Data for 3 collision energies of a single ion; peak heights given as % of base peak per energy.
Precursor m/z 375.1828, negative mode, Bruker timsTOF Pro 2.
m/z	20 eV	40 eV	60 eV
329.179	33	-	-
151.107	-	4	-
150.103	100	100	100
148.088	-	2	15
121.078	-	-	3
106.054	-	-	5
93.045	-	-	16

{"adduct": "[M+HCOO]-", "fragments": "329.179 C18H22FN4O-, 150.103 C8H12N3-, 148.088 C8H10N3-, 93.045 C5H5N2-", "formula": "C18H23FN4O", "smiles": "c1(C2CCN(C(=O)NC(C)c3ccc(C)c(F)c3)CC2)c[nH]cn1"}
